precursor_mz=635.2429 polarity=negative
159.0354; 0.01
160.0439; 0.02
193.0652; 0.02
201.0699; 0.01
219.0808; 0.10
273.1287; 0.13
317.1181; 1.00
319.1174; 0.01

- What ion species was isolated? [2M-H]-
- Candidate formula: C13H22N2O5S
- Give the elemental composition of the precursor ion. C26H43N4O10S2-
- What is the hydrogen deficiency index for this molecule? 4
- Annotated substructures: carboxylic acid; sulfonamide; morpholine; pyrrolidine
- Proposed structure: CC1(C)CN(S(=O)(=O)N2C3CCC2C(C(=O)O)C3)CCO1
- Instrument: Bruker timsTOF Pro 2
- Collision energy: 60 eV
- Collision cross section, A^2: 239.5
